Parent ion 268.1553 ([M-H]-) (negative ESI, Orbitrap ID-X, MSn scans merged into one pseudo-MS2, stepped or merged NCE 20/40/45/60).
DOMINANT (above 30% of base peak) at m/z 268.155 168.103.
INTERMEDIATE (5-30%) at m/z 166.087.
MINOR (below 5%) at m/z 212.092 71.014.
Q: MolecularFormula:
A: C14H23NO4
Q: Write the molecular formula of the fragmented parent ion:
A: C14H22NO4-
Q: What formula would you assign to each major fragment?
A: 168.103 C9H14NO2-, 166.087 C9H12NO2-
Q: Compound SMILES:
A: CC(C)(C)OC(=O)N1CCC2(CC1)CC(C(=O)O)C2
